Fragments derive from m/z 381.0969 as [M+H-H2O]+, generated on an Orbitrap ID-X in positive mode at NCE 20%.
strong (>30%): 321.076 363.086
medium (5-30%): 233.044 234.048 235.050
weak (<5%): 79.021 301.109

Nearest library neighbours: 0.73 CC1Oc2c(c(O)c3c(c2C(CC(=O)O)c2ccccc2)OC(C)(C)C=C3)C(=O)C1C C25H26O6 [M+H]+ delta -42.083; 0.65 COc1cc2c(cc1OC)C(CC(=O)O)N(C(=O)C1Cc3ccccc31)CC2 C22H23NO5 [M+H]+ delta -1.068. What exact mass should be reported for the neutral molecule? 398.1002. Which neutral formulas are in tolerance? C21H18O8 (+0.1 ppm), C14H18N6O6S (-1.7 ppm), C22H22O3S2 (-2.1 ppm), C21H22Cl2F2O (-3.5 ppm); 104 CHNOPSFCl formulas within 5 ppm. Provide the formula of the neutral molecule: C21H18O8. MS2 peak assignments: 363.086 C21H15O6+; 321.076 C19H13O5+; 233.044 C12H9O5+. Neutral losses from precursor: H2O (water) to 363.086. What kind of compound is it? Benzenoids > Naphthacenes. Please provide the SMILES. COc1cccc2c1C(=O)c1c(O)c3c(c(O)c1C2=O)CC(O)(C(C)=O)CC3O. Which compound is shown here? Daunomycinone. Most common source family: Streptomycetaceae.
